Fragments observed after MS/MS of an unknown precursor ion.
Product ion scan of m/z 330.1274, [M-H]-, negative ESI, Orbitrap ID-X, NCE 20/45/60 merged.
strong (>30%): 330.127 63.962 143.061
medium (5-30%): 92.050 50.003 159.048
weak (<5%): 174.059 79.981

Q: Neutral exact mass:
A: 331.1354
Q: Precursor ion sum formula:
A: C17H20N3O2S-
Q: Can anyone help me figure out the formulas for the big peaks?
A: 174.059 C7H12NO2S-, 159.048 C7H11O2S-, 143.061 C9H7N2-, 63.962 O2S-, 50.003 C3N-
Q: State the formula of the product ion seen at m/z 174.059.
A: C7H12NO2S-
Q: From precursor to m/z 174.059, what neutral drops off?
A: C10H8N2
Q: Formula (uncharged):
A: C17H21N3O2S
Q: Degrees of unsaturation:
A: 9
Q: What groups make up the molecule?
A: sulfonamide; benzene ring; imidazole
Q: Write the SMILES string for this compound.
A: c1cccc(-n2ccnc2)c1CNS(=O)(=O)CC1CC2(CC2)C1
